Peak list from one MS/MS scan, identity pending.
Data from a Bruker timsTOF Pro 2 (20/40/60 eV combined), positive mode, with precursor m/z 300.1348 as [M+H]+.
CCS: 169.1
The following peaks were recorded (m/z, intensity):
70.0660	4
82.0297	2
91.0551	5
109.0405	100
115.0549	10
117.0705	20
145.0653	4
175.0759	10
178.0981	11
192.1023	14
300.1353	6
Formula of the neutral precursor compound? C16H17N3O3. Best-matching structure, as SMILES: O1COc2cc(C3CCCN3C(=O)c3cn[nH]c3C)ccc21. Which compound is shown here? 4-[2-(1,3-dioxaindan-5-yl)pyrrolidine-1-carbonyl]-5-methyl-1H-pyrazole.
